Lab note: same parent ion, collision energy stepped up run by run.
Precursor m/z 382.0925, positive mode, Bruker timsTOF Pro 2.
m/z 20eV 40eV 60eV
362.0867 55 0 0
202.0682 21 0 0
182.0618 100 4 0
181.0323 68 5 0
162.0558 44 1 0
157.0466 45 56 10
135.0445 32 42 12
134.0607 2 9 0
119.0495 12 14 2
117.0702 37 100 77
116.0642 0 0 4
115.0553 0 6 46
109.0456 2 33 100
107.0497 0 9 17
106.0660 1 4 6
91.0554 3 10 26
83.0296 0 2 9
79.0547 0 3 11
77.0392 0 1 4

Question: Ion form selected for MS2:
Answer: [M+H]+
Question: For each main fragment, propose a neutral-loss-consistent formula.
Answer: 362.0867 C18H17FNO4S+; 181.0323 C9H9O2S+; 157.0466 C8H7F2O+; 135.0445 C8H7O2+; 119.0495 C8H7O+; 117.0702 C9H9+; 79.0547 C6H7+
Question: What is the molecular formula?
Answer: C18H17F2NO4S
Question: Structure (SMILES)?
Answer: O=C(Cc1ccccc1OC(F)F)NC1CS(=O)(=O)Cc2ccccc21
